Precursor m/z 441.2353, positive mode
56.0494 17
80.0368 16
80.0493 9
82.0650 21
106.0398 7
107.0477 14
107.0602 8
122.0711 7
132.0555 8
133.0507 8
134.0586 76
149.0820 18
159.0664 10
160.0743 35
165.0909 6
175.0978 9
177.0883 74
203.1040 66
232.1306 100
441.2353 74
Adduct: [M+H]+
Formula: C21H28N8O3
Smiles: COc1ccc(CCNC(=O)CN2CCN(c3ncnc4c3nnn4C)CC2)cc1OC
Instrument: Orbitrap ID-X, MSn scans merged into one pseudo-MS2
Collision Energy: merged NCE 20/30/40/60
